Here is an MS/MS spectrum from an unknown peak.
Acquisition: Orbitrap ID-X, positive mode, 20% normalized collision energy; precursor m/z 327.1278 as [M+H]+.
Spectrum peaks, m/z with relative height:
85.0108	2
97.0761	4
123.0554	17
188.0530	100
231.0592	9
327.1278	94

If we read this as [M+H]+, the neutral should be 327.1278 - 1.0073 = 326.1205 Da.
Mass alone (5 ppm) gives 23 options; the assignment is C17H18N4OS, error +1.2 ppm, RDBE 11.
Top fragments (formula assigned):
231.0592 C12H11N2OS+, loss of C5H8N2
188.0530 C11H10NS+, loss of C6H9N3O
123.0554 C6H7N2O+, loss of C11H12N2S
97.0761 C5H9N2+, loss of C12H10N2OS
Record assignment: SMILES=Cn1nc(C)cc1C(=O)NCCc1csc(-c2ccccc2)n1; formula=C17H18N4OS
Caveat: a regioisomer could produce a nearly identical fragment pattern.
